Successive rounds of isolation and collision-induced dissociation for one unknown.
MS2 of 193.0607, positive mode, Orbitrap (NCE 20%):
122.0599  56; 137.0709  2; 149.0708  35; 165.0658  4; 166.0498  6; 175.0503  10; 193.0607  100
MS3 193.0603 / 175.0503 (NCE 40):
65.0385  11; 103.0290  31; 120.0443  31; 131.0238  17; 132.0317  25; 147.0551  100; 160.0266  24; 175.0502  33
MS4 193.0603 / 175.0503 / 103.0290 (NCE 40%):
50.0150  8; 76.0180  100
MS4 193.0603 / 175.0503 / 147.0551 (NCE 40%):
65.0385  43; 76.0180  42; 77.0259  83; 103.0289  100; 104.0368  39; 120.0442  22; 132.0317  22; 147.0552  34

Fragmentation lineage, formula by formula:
C9H9N2O3+, minus H2O gives C9H7N2O2+, minus C3H4O2 gives C6H3N2+
C9H9N2O3+, minus H2O gives C9H7N2O2+, minus CO gives C8H7N2O+
Q: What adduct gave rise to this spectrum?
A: [M+H]+
Q: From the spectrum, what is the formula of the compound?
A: C9H8N2O3
Q: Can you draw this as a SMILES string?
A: COc1ccc2c(C(=O)O)cnn2c1
